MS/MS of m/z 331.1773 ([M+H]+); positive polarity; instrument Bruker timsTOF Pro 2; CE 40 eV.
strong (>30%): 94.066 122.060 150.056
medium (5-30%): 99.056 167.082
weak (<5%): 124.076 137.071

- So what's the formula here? C17H22N4O3
- Which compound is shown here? 2-cyclopropyl-4-methyl-N-[(1S,2R)-2-[(1-methyl-1H-pyrazol-4-yl)oxy]cyclopentyl]-1,3-oxazole-5-carboxamide
- Compound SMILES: c1c(OC2CCCC2NC(=O)c2oc(C3CC3)nc2C)cnn1C
